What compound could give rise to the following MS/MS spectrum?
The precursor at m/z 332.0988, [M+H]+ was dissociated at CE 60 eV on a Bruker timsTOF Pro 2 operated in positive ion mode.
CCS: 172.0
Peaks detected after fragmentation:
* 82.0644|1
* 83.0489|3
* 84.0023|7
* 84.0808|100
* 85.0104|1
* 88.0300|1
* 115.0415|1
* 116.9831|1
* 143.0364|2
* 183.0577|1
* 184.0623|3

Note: [M+H]+ assumed; M = 332.0988 - 1.0073 = 331.0915 Da.
Elemental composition C14H21NO4S2 (+1.0 ppm, RDBE 5), picked from 64 formulas within 10 ppm.
Formulas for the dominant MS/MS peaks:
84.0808 C5H10N+, loss of C9H12O4S2
84.0023 C4H4S+, loss of C10H18NO4S
The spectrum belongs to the C14H21NO4S2 compound Cc1ccsc1S(=O)(=O)N1CC(C)(C)OC2(CCOC2)C1.
